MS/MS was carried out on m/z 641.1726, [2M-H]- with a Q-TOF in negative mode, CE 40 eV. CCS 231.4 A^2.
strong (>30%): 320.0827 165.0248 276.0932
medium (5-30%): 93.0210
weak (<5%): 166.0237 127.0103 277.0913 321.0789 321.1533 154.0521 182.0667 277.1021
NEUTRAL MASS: 321.0896
FORMULA: C13H15N5O3S
FRAGMENTS: 276.0932 C12H14N5OS-, 165.0248 C6H5N4S-
SMILES: Cc1nc(-c2nnc[nH]2)sc1C(=O)N1CCCCC1C(=O)O
